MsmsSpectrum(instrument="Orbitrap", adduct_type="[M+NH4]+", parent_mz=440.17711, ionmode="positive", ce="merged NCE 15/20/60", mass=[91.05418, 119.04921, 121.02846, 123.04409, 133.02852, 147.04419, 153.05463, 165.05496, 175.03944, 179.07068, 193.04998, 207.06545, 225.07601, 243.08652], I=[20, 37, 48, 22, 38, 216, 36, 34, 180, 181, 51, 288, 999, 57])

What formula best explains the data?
C17H26O12
Library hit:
Lamiide
Structure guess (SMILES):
COC(=O)C1=COC(OC2OC(CO)C(O)C(O)C2O)C2C1(O)CC(O)C2(C)O
